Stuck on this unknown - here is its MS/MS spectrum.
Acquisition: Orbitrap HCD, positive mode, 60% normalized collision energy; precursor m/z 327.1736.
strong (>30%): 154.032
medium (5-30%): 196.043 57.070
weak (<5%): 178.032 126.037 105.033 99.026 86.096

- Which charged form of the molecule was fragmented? [M+H]+
- What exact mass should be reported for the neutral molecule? 326.1664
- The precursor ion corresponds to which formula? C16H27N2O3S+
- Which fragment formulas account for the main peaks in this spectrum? 196.043 C9H10NO2S+, 178.032 C9H8NOS+, 154.032 C7H8NOS+, 57.070 C4H9+
- Fragment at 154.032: C7H8NOS+
- Which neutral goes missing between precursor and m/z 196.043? C7H17NO
- Any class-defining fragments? 57.070 = butyl cation
- Which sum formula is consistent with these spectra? C16H26N2O3S
- IHD? 5
- Substructure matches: ester; amide; secondary amine; thiophene
- Output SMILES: c1(C(=O)OCC)cc(CC)sc1NC(=O)CCNC(C)(C)C
- What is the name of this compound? ethyl 2-[(N-tert-butyl-beta-alanyl)amino]-5-ethylthiophene-3-carboxylate
